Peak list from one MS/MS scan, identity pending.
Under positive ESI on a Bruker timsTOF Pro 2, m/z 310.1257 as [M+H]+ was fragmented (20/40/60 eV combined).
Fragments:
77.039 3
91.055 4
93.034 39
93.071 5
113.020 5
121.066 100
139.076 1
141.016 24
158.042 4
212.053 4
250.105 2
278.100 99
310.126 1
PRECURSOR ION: C16H18F2NO3+
FRAGMENTS: 278.100 C15H14F2NO2+; 141.016 C7H3F2O+; 93.034 C6H5O+
NEUTRAL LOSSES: CH4O (methanol) to 278.100
FORMULA: C16H17F2NO3
GROUPS: ester; amide; methoxy; benzene ring; aryl fluoride
SMILES: Fc1cccc(F)c1C(=O)NC1C2CCC(C2)C1C(=O)OC
